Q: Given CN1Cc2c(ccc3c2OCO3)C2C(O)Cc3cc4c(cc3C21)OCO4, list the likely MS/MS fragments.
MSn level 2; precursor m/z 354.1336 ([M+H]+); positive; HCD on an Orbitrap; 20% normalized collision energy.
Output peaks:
strong (>30%): 354.1333 [C20H20NO5+]
medium (5-30%): 275.0703 [C18H11O3+] 305.0808 [C19H13O4+] 323.0913 [C19H15O5+]
weak (<5%): 295.0967 [C18H15O4+] 336.1226 [C20H18NO4+]
